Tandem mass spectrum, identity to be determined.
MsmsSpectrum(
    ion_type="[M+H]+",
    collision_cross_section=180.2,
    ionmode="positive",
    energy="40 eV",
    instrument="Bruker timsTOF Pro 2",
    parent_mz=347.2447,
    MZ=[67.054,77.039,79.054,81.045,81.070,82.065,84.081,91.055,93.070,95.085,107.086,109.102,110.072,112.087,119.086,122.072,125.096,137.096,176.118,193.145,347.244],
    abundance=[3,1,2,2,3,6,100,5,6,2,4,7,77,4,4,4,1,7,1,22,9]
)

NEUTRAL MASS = 346.2369
FRAGMENTS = 193.145 C10H17N4+, 110.072 C5H8N3+, 84.081 C5H10N+
FORMULA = C19H30N4O2
RDBE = 7
SMILES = CN(c1cccnn1)C1CCN(C(=O)CCCC2CCOCC2)CC1
